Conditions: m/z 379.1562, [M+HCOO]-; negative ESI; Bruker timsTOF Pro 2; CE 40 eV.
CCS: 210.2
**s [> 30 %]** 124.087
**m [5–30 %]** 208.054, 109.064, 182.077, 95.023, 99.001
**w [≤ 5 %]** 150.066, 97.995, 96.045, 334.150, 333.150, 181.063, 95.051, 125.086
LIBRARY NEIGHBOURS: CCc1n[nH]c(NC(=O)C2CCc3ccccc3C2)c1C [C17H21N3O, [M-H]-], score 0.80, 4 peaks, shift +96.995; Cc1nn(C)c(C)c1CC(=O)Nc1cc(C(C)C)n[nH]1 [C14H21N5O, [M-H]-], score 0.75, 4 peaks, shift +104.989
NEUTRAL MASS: 334.1576
FORMULA: C15H22N6OS
FRAGMENTS: 208.054 C9H10N3OS-, 182.077 C8H12N3S-, 150.066 C7H8N3O-, 124.087 C6H10N3-, 99.001 C3H3N2S-
SMILES: CCc1nn(C)cc1NC(=O)NC1CCN(c2nccs2)CC1
